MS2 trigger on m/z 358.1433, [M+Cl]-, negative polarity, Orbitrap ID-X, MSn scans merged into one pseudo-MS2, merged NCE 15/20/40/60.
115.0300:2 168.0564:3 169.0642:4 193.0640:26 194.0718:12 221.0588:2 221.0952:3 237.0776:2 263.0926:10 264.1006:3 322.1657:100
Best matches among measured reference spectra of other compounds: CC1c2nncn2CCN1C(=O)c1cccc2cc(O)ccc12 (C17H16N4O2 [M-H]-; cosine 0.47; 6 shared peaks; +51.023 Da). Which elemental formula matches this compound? C18H21N5O. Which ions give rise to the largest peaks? 322.1657 C18H20N5O-; 194.0718 C12H8N3-; 193.0640 C12H7N3-. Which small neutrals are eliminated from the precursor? ClH (hydrogen chloride) to 322.1657. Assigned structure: CC(CN(C)C)NC(=O)c1cccc2[nH]c(-c3ccncc3)nc12.
